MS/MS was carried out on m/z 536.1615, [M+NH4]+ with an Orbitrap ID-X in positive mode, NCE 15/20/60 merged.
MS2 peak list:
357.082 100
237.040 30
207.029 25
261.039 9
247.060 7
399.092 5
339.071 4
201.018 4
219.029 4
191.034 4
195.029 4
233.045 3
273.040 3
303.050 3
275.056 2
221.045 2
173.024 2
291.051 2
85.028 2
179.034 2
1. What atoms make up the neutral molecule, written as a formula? C21H26O15
2. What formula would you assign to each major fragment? 399.092 C17H19O11+, 357.082 C15H17O10+, 339.071 C15H15O9+, 261.039 C13H9O6+, 237.040 C11H9O6+, 219.029 C11H7O5+, 207.029 C10H7O5+, 201.018 C11H5O4+
3. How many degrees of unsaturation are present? 9
4. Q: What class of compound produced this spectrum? Coumarins and derivatives / Coumarin glycosides
5. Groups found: phenol, alcohol, glycoside, benzene ring
6. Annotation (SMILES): O=c1ccc2c(O)c(C3OC(CO)C(O)C(O)C3O)c(O)c(OC3OC(CO)C(O)C(O)C3O)c2o1
